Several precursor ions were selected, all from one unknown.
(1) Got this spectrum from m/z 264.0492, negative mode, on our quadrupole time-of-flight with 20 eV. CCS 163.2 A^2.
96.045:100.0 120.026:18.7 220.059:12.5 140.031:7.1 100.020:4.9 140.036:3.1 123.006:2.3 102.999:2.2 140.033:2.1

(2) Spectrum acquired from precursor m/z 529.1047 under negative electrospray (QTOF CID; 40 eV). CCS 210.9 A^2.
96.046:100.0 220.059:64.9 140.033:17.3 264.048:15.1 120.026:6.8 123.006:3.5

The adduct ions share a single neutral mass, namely 265.0565 from 264.0492 as [M-H]-, 265.0560 from 529.1047 as [2M-H]-.
Empirical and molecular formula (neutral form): C10H10F3NO4
Major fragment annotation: from the [M-H]- precursor, 220.059 C9H9F3NO2-; 140.036 C6H6NO3-; 120.026 C4H4F2NO-; 100.020 C4H3FNO-; 96.045 C5H6NO-
Inferred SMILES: O=C(CCC(F)(F)F)NCc1ccc(C(=O)O)o1
